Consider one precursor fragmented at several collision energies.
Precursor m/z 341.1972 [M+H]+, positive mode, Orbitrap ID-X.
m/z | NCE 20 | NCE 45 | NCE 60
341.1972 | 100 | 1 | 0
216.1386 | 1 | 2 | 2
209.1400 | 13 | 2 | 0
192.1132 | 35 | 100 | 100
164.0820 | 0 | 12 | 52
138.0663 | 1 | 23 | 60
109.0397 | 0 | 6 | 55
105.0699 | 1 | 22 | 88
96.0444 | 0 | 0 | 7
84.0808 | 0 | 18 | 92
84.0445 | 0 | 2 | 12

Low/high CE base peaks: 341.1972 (C19H25N4O2+) / 192.1132 (C10H14N3O+).
- Assign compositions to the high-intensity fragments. 209.1400 C10H17N4O+, 192.1132 C10H14N3O+, 164.0820 C8H10N3O+, 138.0663 C6H8N3O+, 109.0397 C5H5N2O+, 105.0699 C8H9+, 84.0808 C5H10N+, 84.0445 C4H6NO+
- From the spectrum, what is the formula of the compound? C19H24N4O2
- Suggested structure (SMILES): Cc1ccc(CC(=O)NC2CCCN(c3nc(C)cc(=O)[nH]3)C2)cc1
